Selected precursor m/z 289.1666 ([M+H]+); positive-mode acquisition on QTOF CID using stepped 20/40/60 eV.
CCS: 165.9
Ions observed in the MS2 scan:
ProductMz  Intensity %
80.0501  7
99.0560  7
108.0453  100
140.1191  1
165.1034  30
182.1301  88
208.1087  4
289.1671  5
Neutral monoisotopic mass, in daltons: 288.1586. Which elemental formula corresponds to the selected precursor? C15H21N4O2+. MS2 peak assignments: 182.1301 C9H16N3O+, 165.1034 C9H13N2O+, 108.0453 C6H6NO+. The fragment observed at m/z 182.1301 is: C9H16N3O+. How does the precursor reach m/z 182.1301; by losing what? C6H5NO. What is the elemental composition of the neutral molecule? C15H20N4O2. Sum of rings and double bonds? 8. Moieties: amide. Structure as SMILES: Cc1nnc(CC2CCC(NC(=O)c3c[nH]cc3C)C2)o1.
